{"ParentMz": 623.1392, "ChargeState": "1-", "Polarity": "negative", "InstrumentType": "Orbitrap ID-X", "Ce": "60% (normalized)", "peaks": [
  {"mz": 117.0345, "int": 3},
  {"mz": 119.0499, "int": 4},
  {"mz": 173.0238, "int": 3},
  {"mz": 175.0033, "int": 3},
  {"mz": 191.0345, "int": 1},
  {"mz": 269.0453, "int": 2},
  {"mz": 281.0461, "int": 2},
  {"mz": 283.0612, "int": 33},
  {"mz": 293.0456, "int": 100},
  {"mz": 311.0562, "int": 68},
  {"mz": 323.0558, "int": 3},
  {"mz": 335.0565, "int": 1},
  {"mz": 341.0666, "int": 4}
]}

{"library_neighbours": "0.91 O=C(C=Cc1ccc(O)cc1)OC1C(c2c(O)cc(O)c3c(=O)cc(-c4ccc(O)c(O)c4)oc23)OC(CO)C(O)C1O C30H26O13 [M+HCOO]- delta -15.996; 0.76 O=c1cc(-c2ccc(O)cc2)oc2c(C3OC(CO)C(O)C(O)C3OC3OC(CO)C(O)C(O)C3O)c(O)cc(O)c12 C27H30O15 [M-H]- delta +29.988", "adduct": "[M+HCOO]-", "formula": "C30H26O12", "fragments": "341.0666 C18H13O7-, 323.0558 C18H11O6-, 311.0562 C17H11O6-, 293.0456 C17H9O5-, 283.0612 C16H11O5-, 175.0033 C9H3O4-, 119.0499 C8H7O-, 117.0345 C8H5O-", "np_class": "Shikimates and Phenylpropanoids > Flavonoids", "smiles": "O=C(C=Cc1ccc(O)cc1)OC1C(c2c(O)cc(O)c3c(=O)cc(-c4ccc(O)cc4)oc23)OC(CO)C(O)C1O", "name": "Vitexin 2''-O-p-coumarate", "reported_from": "Trigonella foenum-graecum"}
